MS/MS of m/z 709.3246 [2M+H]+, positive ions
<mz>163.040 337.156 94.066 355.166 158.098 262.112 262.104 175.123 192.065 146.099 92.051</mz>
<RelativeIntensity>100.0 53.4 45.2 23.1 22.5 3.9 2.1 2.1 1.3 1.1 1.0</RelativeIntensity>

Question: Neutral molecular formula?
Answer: C20H22N2O4
Question: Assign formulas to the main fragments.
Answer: 355.166 C20H23N2O4+, 337.156 C20H21N2O3+, 163.040 C9H7O3+, 158.098 C11H12N+, 94.066 C6H8N+
Question: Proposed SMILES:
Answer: c1cc(CC2(O)CCN(C(=O)c3ccc4c(c3)OCCO4)CC2)ccn1
Question: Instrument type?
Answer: Bruker timsTOF Pro 2
Question: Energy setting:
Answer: 60 eV
Question: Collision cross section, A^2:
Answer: 271.0
